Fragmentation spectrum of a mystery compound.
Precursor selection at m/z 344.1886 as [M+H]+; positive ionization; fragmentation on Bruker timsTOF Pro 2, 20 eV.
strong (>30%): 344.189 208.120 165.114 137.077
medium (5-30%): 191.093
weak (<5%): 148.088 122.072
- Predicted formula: C18H22FN5O
- 2D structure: Cc1ccc(C(C)NC(=O)N2CCN(c3cccnn3)CC2)cc1F
- Name: N-[(1R)-1-(3-fluoro-4-methylphenyl)ethyl]-4-(pyridazin-3-yl)piperazine-1-carboxamide
